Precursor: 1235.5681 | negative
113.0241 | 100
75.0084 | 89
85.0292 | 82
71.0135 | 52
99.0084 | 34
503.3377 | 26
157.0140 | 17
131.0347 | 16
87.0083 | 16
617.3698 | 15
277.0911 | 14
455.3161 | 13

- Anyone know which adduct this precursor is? [M-H]-
- MolecularFormula: C58H92O28
- Assign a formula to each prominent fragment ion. 157.0140 C6H5O5-; 131.0347 C5H7O4-; 113.0241 C5H5O3-; 99.0084 C4H3O3-; 87.0083 C3H3O3-; 85.0292 C4H5O2-; 75.0084 C2H3O3-; 71.0135 C3H3O2-
- how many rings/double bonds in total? 13
- Identify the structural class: Terpene glycosides
- NP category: Terpenoids > Triterpenoids > Oleanane triterpenoids
- 2D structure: CC1OC(OC2C(O)COC(OC3C(C)OC(OC4C(OC(=O)C56CCC(C)(C)CC5C5=CCC7C8(C)CC(O)C(OC9OC(C(=O)O)C(O)C(O)C9O)C(C)(CO)C8C(O)CC7(C)C5(C)CC6)OCC(O)C4O)C(O)C3O)C2O)C(O)C(O)C1O
- Putative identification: Butyroside C
- Occurrence, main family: Sapotaceae
- MS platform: Orbitrap ID-X
- Which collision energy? merged NCE 20/45/60
